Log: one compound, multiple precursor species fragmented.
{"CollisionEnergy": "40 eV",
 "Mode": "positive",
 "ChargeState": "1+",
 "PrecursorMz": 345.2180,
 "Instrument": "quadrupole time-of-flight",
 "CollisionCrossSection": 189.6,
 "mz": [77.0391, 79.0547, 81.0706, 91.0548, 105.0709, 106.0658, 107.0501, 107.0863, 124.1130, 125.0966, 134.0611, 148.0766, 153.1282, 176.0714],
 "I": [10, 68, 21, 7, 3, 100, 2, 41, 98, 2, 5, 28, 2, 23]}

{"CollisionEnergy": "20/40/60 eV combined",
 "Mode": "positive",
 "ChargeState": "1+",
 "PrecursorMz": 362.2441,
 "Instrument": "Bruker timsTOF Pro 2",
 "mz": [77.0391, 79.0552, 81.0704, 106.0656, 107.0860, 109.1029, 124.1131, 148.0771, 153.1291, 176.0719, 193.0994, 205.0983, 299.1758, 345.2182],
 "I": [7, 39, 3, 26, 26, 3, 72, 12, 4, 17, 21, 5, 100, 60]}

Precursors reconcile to 344.2107 from 345.2180 as [M+H]+, 344.2103 from 362.2441 as [M+NH4]+.
Formula	C20H28N2O3
Fragments	from the [M+NH4]+ precursor, 345.2182 C20H29N2O3+, 299.1758 C18H23N2O2+, 124.1131 C8H14N+, 107.0860 C8H11+, 79.0552 C6H7+
Smiles	CCOC1CC(NC(=O)Cc2ccc(NC(C)=O)cc2)C12CCCC2
